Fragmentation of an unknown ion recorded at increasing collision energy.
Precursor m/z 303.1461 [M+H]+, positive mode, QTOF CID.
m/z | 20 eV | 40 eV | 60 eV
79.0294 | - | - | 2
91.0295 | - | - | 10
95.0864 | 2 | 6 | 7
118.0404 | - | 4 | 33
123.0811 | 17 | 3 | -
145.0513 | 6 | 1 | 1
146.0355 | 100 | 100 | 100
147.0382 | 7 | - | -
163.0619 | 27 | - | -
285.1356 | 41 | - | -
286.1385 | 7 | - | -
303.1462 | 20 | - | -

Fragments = 285.1356 C15H17N4O2+; 163.0619 C7H7N4O+; 146.0355 C7H4N3O+; 123.0811 C8H11O+; 118.0404 C6H4N3+
Formula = C15H18N4O3
Smiles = CC1(NC(=O)c2cnn3cccnc23)CCCCC1C(=O)O
Name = 2-methyl-2-{pyrazolo[1,5-a]pyrimidine-3-amido}cyclohexane-1-carboxylic acid
